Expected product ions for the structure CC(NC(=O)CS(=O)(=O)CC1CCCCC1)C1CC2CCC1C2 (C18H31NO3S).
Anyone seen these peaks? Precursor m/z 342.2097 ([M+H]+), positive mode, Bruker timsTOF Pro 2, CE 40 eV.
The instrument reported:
**>30%** 81.070 [C6H9+]
**5-30%** 67.054 [C5H7+], 79.054 [C6H7+], 97.102 [C7H13+], 123.117 [C9H15+]
**<5%** 95.085 [C7H11+], 105.996 [C2H4NO2S+]
Ion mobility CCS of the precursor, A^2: 189.9
